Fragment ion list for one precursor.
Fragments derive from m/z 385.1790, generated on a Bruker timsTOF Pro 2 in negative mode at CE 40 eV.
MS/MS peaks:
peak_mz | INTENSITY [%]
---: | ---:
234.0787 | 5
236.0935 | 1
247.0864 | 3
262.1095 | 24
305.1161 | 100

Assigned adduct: [M-H]-. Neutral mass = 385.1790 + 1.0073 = 386.1863 Da.
Accurate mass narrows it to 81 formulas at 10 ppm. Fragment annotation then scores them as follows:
C15H28F2N2O7 -0.5 ppm, 100%
C22H22N6O +2.0 ppm, 100%
C20H27N4O2P -2.3 ppm, 100%
Fragment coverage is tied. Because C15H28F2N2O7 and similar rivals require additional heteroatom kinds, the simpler C22H22N6O is chosen (+2.0 ppm; RDBE 15).
Fragment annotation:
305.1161 C16H13N6O-, loss of C6H8
262.1095 C15H12N5-, loss of C7H9NO
234.0787 C13H8N5-, loss of C9H13NO
The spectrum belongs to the C22H22N6O compound O=C(C#CC1CCC1)NCCC1CN(c2ncnc3[nH]ncc23)c2ccccc21.
